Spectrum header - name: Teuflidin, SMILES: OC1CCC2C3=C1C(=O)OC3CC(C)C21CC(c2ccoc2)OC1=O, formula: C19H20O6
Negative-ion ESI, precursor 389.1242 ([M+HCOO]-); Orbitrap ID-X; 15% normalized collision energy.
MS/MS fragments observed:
| m/z | rel. int. |
|---|---|
| 44.998 | 100 |
| 325.106 | 33 |
| 343.118 | 30 |
